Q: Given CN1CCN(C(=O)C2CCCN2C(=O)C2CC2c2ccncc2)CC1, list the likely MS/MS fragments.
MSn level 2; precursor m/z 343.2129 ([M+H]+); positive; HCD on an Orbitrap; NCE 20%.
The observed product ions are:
<masses>70.0650 101.1072 118.0650 146.0600 215.1180 243.1128 343.2127</masses>
<heights>54 35 75 304 1000 564 271</heights>
<label>"C4H8N+" "C5H13N2+" "C8H8N+" "C9H8NO+" "C13H15N2O+" "C14H15N2O2+" "C19H27N4O2+"</label>
